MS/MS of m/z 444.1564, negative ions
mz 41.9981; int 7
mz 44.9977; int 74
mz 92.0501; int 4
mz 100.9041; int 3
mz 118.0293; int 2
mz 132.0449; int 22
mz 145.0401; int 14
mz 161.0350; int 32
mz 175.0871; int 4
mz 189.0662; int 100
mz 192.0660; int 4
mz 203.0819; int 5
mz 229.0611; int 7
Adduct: [M+HCOO]-
Neutral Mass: 399.1594
Formula: C21H22FN3O4
Precursor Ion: C22H23FN3O6-
Smiles: CCn1c(=O)c2ccccc2n(CC(=O)NC(C)c2cc(F)ccc2OC)c1=O
Instrument: Orbitrap ID-X
Collision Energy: 60% (normalized)
